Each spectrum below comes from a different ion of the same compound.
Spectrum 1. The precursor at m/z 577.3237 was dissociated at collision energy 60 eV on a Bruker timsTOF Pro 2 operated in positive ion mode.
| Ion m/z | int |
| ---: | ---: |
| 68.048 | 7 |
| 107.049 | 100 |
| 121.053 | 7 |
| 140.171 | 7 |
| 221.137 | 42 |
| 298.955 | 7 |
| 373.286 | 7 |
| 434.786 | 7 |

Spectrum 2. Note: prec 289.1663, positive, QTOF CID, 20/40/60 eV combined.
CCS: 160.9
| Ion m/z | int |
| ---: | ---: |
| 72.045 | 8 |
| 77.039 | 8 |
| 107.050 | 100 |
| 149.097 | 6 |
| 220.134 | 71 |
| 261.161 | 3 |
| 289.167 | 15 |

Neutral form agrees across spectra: 288.1582 from 577.3237 as [2M+H]+; 288.1590 from 289.1663 as [M+H]+.
formula	C15H20N4O2
fragments	from the [M+H]+ precursor, 220.134 C13H18NO2+; 149.097 C10H13O+; 107.050 C7H7O+; 77.039 C6H5+; 72.045 C3H6NO+
smiles	CC(CCc1ccc(O)cc1)NC(=O)CCn1ccnn1
